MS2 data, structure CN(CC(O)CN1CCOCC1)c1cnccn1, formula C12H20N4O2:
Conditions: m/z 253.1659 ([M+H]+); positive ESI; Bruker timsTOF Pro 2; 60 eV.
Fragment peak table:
INTENSE [>30%]: [79.0298 [C4H3N2+],81.0457 [C4H5N2+],122.0718 [C6H8N3+]]
MODERATE [5-30%]: [70.0659 [C4H8N+],95.0619 [C5H7N2+],100.0769 [C5H10NO+],132.0561 [C7H6N3+],134.0708 [C7H8N3+]]
